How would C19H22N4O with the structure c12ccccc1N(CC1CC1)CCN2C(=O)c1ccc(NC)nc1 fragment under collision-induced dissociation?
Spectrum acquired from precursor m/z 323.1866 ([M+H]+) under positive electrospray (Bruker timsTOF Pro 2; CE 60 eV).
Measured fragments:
- 80.0495; 0.493 <C5H6N+>
- 92.0497; 0.112 <C6H6N+>
- 107.0606; 0.514 <C6H7N2+>
- 108.0685; 1.000 <C6H8N2+>
- 133.0764; 0.219 <C8H9N2+>
- 135.0557; 0.472 <C7H7N2O+>
- 137.0714; 0.119 <C7H9N2O+>
- 267.1237; 0.113 <C15H15N4O+>
